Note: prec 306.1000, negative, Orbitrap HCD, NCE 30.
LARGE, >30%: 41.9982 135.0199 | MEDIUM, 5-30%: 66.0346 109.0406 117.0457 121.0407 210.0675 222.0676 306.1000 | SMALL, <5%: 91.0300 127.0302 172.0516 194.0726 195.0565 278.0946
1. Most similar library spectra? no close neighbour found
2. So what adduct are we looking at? [M-H]-
3. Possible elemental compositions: C16H13N5O2 (+1.1 ppm), C9H19F2NO8 (-1.9 ppm), C10H20F3NO4S (+2.5 ppm), C14H18N3O3P (-4.2 ppm), C15H18ClN3O2 (-4.8 ppm); 19 CHNOPSFCl formulas within 5 ppm
4. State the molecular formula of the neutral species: C16H13N5O2
5. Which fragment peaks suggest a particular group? 41.9982 = cyanate
6. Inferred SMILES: Cc1nc(Cn2cccc2C(=O)Nc2cccc(C#N)c2)no1
